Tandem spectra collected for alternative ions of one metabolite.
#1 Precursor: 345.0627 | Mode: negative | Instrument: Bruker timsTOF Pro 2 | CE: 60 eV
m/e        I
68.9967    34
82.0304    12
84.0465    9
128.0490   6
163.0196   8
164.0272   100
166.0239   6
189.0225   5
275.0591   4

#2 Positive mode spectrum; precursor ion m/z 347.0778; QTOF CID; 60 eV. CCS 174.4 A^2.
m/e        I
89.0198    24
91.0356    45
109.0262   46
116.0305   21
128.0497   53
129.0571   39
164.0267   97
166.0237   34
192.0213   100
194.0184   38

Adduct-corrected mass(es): 346.0700 from 345.0627 as [M-H]-; 346.0705 from 347.0778 as [M+H]+.
formula: C15H14ClF3N2O2
fragments: from the [M-H]- precursor, 189.0225 C10H6ClN2-, 164.0272 C9H7ClN-, 128.0490 C9H6N-, 84.0465 C4H6NO-, 68.9967 CF3-
smiles: Cc1[nH]c2ccc(Cl)cc2c1C(=O)N1CCC(O)(C(F)(F)F)C1
